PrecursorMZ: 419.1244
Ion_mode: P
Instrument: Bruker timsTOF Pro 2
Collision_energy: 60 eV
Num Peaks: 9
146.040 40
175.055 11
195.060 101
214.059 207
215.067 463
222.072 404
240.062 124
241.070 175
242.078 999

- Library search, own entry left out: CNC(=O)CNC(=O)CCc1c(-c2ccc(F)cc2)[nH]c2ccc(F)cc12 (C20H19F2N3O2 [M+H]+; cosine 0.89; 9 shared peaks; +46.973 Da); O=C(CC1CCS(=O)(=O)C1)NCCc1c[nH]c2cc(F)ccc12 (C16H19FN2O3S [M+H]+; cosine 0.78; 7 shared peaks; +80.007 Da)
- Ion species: [M+H]+
- Formula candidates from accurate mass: C16H24ClN4O5P (-0.4 ppm), C15H25ClF6O2S (+0.8 ppm), C21H20F2N2O3S (+2.0 ppm); 221 CHNOPSFCl formulas within 10 ppm
- Give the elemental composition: C21H20F2N2O3S
- What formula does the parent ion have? C21H21F2N2O3S+
- Product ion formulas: 242.078 C15H10F2N+, 240.062 C15H8F2N+, 222.072 C15H9FN+, 195.060 C14H8F+, 146.040 C9H5FN+
- Name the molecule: N-(1,1-dioxo-1lambda6-thiolan-3-yl)-3-[5-fluoro-2-(4-fluorophenyl)-1H-indol-3-yl]propanamide
- SMILES: c12cc(F)ccc1[nH]c(-c1ccc(F)cc1)c2CCC(=O)NC1CCS(=O)(=O)C1
